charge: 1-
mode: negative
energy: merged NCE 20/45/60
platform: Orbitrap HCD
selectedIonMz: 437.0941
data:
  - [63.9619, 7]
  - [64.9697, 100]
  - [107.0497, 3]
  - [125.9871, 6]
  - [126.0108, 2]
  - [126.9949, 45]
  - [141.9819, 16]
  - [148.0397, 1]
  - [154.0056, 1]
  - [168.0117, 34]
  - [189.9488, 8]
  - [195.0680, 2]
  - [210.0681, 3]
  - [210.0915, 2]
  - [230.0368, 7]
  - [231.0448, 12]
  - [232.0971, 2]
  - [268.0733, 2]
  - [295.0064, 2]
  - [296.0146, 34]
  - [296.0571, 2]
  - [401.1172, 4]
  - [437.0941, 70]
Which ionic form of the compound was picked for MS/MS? [M-H]-. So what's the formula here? C20H23ClN2O5S. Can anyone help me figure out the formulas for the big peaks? 168.0117 C7H6NO2S-, 126.9949 C6H4ClO-, 64.9697 HO2S-. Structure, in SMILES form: O=C(COc1ccc(S(=O)(=O)NCc2ccccc2)cc1Cl)NCC1CCCO1.
